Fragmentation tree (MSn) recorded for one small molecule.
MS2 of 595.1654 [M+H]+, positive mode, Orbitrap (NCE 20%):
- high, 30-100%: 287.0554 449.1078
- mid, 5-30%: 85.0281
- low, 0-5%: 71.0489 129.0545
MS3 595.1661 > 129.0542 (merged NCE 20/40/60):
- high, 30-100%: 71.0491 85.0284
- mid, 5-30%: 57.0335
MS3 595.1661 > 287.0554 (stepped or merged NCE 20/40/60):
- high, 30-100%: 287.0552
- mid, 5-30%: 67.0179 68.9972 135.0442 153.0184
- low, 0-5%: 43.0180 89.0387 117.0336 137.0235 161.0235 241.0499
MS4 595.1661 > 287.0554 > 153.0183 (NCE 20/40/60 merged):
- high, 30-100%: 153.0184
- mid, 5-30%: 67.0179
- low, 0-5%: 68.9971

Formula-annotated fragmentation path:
C27H31O15+ -(C21H22O12)-> C6H9O3+
C27H31O15+ -(C12H20O9)-> C15H11O6+ -(C8H6O2)-> C7H5O4+
1. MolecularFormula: C27H30O15
2. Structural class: Phenylpropanoids and polyketides > Flavonoids > Flavonoid glycosides
3. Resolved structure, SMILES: CC1OC(OCC2OC(Oc3cc(O)c4c(=O)cc(-c5ccc(O)c(O)c5)oc4c3)C(O)C(O)C2O)C(O)C(O)C1O
4. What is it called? Luteolin 7-rutinoside
5. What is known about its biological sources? Mentha x piperita, Cynara cardunculus, Trachycarpus wagnerianus, Trachycarpus fortunei and others
